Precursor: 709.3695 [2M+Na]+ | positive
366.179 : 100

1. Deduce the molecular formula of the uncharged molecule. C19H25N3O3
2. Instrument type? Bruker timsTOF Pro 2
3. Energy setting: 20 eV
4. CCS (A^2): 283.2
